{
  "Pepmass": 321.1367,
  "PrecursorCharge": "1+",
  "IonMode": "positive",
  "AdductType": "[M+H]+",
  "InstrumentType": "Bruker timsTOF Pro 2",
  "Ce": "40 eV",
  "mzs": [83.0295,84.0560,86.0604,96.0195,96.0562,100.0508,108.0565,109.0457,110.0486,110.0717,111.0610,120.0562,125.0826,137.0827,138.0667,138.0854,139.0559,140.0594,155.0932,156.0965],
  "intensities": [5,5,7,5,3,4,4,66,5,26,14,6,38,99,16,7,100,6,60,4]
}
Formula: C15H17FN4O3
Fragments: 155.0932 C6H11N4O+; 139.0559 C8H8FO+; 138.0667 C6H8N3O+; 137.0827 C6H9N4+; 125.0826 C5H9N4+; 111.0610 C7H8F+; 110.0717 C5H8N3+; 109.0457 C7H6F+
Name: 2-(5-fluoro-2-methoxyphenyl)-N-[(2R,3S)-2-(1H-1,2,4-triazol-5-yl)oxolan-3-yl]acetamide
Smiles: COc1ccc(F)cc1CC(=O)NC1CCOC1c1ncn[nH]1
